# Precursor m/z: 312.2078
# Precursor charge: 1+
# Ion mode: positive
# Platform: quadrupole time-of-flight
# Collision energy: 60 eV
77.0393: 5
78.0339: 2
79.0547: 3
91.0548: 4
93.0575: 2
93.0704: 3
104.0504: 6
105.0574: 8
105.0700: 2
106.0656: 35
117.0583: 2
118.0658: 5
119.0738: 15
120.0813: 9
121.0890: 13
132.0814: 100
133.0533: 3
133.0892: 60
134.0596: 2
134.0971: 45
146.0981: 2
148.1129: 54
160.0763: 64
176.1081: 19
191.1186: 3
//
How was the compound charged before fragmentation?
[M+H]+
Suggest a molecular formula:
C19H25N3O
Any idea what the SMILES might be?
CCc1nc(C(C)C)ccc1C(=O)N(C)CCc1ccncc1
